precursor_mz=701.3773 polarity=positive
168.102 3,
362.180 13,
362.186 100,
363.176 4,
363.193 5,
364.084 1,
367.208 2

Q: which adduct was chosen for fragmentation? [2M+Na]+. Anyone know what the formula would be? C20H25N3O2. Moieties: methoxy; urea; benzene ring; pyridine; piperidine. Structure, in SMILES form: COc1ccc(CNC(=O)N2CCC(c3ccccc3C)CC2)cn1. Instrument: Bruker timsTOF Pro 2. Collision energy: 40 eV.
